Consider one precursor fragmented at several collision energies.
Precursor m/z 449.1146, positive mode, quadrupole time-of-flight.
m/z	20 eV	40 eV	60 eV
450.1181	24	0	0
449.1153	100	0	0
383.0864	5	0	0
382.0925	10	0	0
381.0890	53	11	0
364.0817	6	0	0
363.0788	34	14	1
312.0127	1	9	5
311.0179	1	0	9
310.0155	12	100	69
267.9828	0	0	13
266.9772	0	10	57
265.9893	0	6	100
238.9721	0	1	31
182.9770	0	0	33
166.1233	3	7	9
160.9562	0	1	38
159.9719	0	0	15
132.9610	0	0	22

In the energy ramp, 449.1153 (C21H23Cl2N4O3+) starts as the base peak and 265.9893 (C11H6Cl2N3O+) ends as it.
- What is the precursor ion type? [M+H]+
- List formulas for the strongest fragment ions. 381.0890 C17H19Cl2N4O2+; 363.0788 C17H17Cl2N4O+; 310.0155 C13H10Cl2N3O2+; 265.9893 C11H6Cl2N3O+; 160.9562 C6H3Cl2O+; 132.9610 C5H3Cl2+
- Which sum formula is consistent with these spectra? C21H22Cl2N4O3
- In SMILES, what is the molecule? c1ccc(Oc2ccc(C(=O)N3CCN(C(=O)C4CC4)CC3(C)C)nn2)c(Cl)c1Cl
